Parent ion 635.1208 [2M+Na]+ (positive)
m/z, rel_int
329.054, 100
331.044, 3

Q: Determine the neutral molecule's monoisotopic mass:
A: 306.0650
Q: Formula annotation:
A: C12H13F3N2O2S
Q: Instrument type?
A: Bruker timsTOF Pro 2
Q: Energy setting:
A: 20 eV
Q: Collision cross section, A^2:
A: 238.1
